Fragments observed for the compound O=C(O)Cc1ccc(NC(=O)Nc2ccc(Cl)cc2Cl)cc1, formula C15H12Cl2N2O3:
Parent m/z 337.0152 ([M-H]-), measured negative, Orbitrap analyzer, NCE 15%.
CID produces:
```text
132.045 : 100
150.055 : 13
159.972 : 28
176.034 : 17
293.025 : 4
```
